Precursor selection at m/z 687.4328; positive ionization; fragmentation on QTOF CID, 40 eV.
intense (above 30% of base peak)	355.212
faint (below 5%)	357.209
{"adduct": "[2M+Na]+", "formula": "C18H28N4O2", "fragments": "355.212 C18H28N4NaO2+"}
